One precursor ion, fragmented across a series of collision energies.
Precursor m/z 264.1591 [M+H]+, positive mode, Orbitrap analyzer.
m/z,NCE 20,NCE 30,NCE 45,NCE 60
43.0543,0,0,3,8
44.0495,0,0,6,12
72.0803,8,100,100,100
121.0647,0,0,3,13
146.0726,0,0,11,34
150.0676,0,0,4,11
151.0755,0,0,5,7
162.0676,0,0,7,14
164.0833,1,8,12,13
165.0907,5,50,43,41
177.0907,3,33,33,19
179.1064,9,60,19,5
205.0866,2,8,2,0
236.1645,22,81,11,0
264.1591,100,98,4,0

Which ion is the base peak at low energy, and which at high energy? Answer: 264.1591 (C15H22NO3+) and 72.0803 (C4H10N+), respectively.
fragments: 236.1645 C14H22NO2+, 179.1064 C11H15O2+, 177.0907 C11H13O2+, 165.0907 C10H13O2+, 164.0833 C10H12O2+, 162.0676 C10H10O2+, 150.0676 C9H10O2+, 146.0726 C10H10O+
formula: C15H21NO3
name: N-Propyl-7,8-dimethoxy-1,3,4,5-tetrahydro-2H-3-benzazepin-2-one
smiles: CCCN1CCc2cc(OC)c(OC)cc2CC1=O
